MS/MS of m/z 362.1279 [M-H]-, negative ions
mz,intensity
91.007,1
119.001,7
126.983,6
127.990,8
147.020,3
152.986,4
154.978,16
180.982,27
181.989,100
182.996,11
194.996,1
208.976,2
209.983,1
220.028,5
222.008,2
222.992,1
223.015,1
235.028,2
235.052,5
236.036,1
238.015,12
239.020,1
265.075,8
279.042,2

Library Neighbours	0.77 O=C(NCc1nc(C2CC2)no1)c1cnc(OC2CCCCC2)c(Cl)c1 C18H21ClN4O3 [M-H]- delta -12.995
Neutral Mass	363.1350
Formula	C18H22ClN3O3
Fragments	220.028 C10H7ClN3O-, 181.989 C7H3ClN2O2-, 180.982 C7H2ClN2O2-, 154.978 C6H2ClNO2-, 152.986 C6H2ClN2O-, 127.990 C5H3ClNO-, 126.983 C5H2ClNO-
Groups	amide, pyridine, aryl chloride
Smiles	CCc1onc(C)c1NC(=O)c1cnc(OC2CCCCC2)c(Cl)c1
Instrument	Bruker timsTOF Pro 2
Collision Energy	40 eV
Ccs	197.2
